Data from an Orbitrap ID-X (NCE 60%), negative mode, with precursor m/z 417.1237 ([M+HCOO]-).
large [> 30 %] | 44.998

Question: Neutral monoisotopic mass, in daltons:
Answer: 372.1256
Question: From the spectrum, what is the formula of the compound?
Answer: C18H20N4O3S
Question: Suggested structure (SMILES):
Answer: CC1CN(S(=O)(=O)c2cccc(-c3cn4cccnc4n3)c2)CC(C)O1
